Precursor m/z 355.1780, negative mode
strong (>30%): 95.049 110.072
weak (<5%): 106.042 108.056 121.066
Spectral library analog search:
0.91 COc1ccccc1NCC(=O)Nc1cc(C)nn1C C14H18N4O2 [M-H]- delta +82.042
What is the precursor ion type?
[M-H]-
What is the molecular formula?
C19H24N4O3
Give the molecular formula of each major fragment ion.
110.072 C5H8N3-; 108.056 C5H6N3-; 106.042 C5H4N3-; 95.049 C6H7O-
Predicted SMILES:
COc1cccc(CC(NC(=O)C(=O)Nc2cc(C)nn2C)C2CC2)c1
Instrument:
Bruker timsTOF Pro 2
CE:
40 eV
CCS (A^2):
190.9
